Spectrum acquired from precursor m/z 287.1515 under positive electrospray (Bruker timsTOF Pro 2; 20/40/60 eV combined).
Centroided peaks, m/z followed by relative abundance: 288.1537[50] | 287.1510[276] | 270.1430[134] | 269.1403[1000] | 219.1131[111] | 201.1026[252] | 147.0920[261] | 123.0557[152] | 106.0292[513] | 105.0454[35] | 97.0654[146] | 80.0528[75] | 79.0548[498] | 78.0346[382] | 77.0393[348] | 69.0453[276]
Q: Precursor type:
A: [M+H]+
Q: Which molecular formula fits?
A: C15H18N4O2
Q: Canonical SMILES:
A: O=C(NC1CC(Cn2cccn2)CC1O)c1ccncc1
